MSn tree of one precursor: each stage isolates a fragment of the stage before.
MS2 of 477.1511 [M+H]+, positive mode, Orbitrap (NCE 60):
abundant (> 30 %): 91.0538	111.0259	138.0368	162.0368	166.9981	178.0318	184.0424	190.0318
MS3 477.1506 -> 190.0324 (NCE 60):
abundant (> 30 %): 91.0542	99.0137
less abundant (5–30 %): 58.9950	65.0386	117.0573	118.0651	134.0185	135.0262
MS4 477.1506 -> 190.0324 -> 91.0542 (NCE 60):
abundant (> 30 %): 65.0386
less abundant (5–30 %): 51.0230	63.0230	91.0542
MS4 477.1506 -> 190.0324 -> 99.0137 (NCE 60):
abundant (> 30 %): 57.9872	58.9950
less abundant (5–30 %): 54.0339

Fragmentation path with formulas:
C23H29N2O5S2+ -(C13H21NO4S)-> C10H8NOS+ -(C3HNOS)-> C7H7+
C23H29N2O5S2+ -(C13H21NO4S)-> C10H8NOS+ -(C6H3O)-> C4H5NS+
Question: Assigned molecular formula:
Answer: C23H28N2O5S2
Question: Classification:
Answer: Organic acids and derivatives > Carboxylic acids and derivatives > Amino acids, peptides, and analogues
Question: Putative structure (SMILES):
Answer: CCOC(=O)C(CCc1ccccc1)NC1CSC(c2cccs2)CN(CC(=O)O)C1=O
Question: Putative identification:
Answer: Temocapril
